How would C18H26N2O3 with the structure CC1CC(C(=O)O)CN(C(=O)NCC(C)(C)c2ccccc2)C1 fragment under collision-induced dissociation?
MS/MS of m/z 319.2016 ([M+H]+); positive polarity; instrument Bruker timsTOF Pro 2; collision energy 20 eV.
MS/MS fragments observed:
| m/z | rel. int. | ion |
|---|---|---|
| 98.0966 | 5 | C6H12N+ |
| 126.0918 | 13 | C7H12NO+ |
| 142.0865 | 2 | C7H12NO2+ |
| 144.1026 | 100 | C7H14NO2+ |
| 169.0979 | 3 | C8H13N2O2+ |
| 170.0818 | 4 | C8H12NO3+ |
| 301.1914 | 14 | C18H25N2O2+ |
| 319.2018 | 56 | C18H27N2O3+ |
Collision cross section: 171.2
